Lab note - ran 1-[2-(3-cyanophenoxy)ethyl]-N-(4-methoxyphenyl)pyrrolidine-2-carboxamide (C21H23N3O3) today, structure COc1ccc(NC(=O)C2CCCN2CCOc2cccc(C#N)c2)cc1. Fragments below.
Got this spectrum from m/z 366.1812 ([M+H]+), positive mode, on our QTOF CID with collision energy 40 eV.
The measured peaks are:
SHORT (below 5%): 146.060 [C9H8NO+] 82.066 [C5H8N+]
MEDIUM (5-30%): 97.089 [C6H11N+] 96.081 [C6H10N+]
TALL (above 30% of base peak): 215.118 [C13H15N2O+]
